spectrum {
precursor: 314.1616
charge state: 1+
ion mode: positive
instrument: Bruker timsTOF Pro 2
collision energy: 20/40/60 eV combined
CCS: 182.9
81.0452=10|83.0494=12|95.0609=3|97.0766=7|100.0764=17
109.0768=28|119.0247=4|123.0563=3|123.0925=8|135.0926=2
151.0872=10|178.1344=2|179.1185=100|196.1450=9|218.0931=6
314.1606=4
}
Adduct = [M+H]+
Neutral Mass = 313.1539
Precursor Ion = C16H20N5O2+
Fragments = 179.1185 C10H15N2O+; 109.0768 C6H9N2+; 100.0764 C5H10NO+
Formula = C16H19N5O2
Rdbe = 10
Smiles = CCn1cc(C2OCCCC2NC(=O)c2cc(C#N)c[nH]2)cn1
